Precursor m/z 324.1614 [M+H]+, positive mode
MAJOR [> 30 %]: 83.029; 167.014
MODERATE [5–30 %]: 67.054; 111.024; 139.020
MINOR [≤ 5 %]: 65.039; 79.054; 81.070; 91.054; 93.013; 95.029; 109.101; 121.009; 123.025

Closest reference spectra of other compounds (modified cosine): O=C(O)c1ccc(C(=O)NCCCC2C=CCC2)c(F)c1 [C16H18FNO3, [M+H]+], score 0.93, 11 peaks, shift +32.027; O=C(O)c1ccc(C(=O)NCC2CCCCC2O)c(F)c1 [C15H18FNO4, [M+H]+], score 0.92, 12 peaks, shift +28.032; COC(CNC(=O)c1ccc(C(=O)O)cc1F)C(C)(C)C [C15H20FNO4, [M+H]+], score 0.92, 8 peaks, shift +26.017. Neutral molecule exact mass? 323.1533. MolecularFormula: C17H22FNO4. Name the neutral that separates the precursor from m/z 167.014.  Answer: C9H19NO. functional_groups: carboxylic acid; amide; methoxy; benzene ring; pyrrolidine; aryl fluoride. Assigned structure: CCCC1(COC)CCCN1C(=O)c1ccc(C(=O)O)cc1F. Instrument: Bruker timsTOF Pro 2. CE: 60 eV. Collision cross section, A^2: 174.3.
